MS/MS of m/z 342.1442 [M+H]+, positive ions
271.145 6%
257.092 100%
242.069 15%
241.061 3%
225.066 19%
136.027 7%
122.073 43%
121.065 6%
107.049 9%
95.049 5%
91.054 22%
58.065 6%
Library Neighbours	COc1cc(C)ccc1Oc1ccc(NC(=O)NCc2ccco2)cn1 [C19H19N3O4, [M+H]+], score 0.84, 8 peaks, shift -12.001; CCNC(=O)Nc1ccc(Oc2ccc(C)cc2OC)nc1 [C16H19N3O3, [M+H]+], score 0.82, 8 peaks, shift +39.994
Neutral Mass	341.1376
Formula	C18H19N3O4
Smiles	CCC1NC(=O)N(c2ccc(Oc3ccc(C)c(OC)c3)nc2)C1=O
Name	AUT1
Instrument	Orbitrap ID-X
Collision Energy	60% (normalized)
